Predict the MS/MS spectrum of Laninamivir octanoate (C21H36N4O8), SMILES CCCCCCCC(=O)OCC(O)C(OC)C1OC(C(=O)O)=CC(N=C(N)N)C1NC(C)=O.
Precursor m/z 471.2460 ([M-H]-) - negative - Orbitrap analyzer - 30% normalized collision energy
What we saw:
59.0133 68
143.1070 999
150.0549 108
191.0930 139
325.1842 80
327.1294 64
